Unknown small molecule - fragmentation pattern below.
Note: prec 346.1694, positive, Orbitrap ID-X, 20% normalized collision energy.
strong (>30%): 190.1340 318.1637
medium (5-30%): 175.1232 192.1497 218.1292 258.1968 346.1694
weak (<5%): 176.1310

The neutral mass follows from [M+H]+ as 346.1694 - 1.0073 = 345.1621 Da.
Within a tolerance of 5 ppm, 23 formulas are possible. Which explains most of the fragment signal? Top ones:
C17H23N5OS -0.6 ppm, 100%
C15H25FN3O3P +1.1 ppm, 92%
C9H25ClFN9S -1.4 ppm, 92%
Given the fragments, C17H23N5OS is the most plausible formula (-0.6 ppm; RDBE 9).
Fragment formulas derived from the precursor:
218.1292 C12H16N3O+, loss of C5H8N2S
192.1497 C11H18N3+, loss of C6H6N2OS
190.1340 C11H16N3+, loss of C6H8N2OS
175.1232 C11H15N2+, loss of C6H9N3OS
Likely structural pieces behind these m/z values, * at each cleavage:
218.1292 *C(=O)NCC1CCN(c2ccncc2)CC1
192.1497 *NCC1CCN(c2ccncc2)CC1
190.1340 *NCC1CCN(c2ccncc2)CC1
175.1232 *CC1CCN(c2ccncc2)CC1
Record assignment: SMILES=CCCc1nnsc1C(=O)NCC1CCN(c2ccncc2)CC1; formula=C17H23N5OS
